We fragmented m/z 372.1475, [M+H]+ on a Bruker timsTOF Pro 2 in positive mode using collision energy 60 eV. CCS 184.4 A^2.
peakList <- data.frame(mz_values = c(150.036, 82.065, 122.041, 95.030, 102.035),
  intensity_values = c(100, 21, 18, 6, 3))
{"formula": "C18H18FN5O3", "smiles": "C1(NC(=O)c2noc(C3CCCN3Cc3nc4cc(F)ccc4o3)n2)CC1"}
